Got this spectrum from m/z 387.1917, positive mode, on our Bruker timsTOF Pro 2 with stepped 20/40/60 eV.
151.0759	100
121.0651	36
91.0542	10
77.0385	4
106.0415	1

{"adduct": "[M+H]+", "neutral_mass": "386.1842", "formula": "C21H26N2O5", "groups": "amide; methoxy; tertiary amine; benzene ring", "smiles": "COc1ccc(CN(C)C(C)C(=O)Nc2ccc3c(c2)OCCO3)c(OC)c1"}
